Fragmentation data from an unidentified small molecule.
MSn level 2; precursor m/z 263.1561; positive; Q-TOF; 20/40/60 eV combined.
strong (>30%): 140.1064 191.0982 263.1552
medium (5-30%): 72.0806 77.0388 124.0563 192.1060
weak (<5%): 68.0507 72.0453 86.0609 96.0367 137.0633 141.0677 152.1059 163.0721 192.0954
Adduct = [M+H-H2O]+
Formula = C15H21FN2O2
Groups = amide, alcohol, aniline nitrogen, benzene ring, pyrrolidine, aryl fluoride
Smiles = CC(C)(CO)NC(=O)C1CCN(c2ccccc2F)C1
